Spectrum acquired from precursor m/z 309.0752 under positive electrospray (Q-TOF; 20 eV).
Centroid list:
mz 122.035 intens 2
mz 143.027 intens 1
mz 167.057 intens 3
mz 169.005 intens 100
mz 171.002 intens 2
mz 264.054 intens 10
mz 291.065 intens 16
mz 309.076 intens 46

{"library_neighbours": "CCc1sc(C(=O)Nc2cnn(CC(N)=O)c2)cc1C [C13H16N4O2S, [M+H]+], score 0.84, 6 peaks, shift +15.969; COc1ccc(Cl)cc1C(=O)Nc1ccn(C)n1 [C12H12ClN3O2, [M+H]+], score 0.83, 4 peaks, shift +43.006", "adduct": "[M+H]+", "formula": "C13H13ClN4O3", "fragments": "291.065 C13H12ClN4O2+; 264.054 C12H11ClN3O2+; 169.005 C8H6ClO2+", "smiles": "COc1cc(Cl)ccc1C(=O)Nc1ccn(CC(N)=O)n1", "name": "N-[1-(carbamoylmethyl)-1H-pyrazol-3-yl]-4-chloro-2-methoxybenzamide"}
